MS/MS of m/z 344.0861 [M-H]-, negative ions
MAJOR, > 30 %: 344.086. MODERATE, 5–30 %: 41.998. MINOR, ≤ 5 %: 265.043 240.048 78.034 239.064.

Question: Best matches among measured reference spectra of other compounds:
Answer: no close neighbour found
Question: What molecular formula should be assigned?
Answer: C20H15N3OS
Question: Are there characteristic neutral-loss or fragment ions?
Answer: 41.998 = cyanate
Question: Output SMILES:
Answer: Cc1ccc2nc(-c3ccc(NC(=O)c4cccnc4)cc3)sc2c1
Question: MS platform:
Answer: Orbitrap ID-X
Question: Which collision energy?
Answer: NCE 20/60 merged
